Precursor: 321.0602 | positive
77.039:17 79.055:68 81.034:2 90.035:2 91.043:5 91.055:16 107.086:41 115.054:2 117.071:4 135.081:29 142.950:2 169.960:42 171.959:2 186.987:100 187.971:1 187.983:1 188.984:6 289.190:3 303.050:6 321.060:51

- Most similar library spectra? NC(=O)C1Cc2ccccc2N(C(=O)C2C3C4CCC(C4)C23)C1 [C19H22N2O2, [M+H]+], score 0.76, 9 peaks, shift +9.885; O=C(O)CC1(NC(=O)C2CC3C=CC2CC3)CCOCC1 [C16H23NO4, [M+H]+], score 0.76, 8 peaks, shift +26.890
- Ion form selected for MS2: [M+H-NH3]+
- Anyone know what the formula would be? C15H20BrN3O
- MS2 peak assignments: 303.050 C15H16BrN2+, 186.987 C6H8BrN2+, 169.960 C6H5BrN+, 135.081 C9H11O+, 107.086 C8H11+, 91.055 C7H7+, 79.055 C6H7+, 77.039 C6H5+
- Molecular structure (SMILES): NC1CCC2(CC1)CC2C(=O)NCc1ncccc1Br
- Instrument: Bruker timsTOF Pro 2
- Collision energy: stepped 20/40/60 eV
- Collision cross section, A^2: 117.1
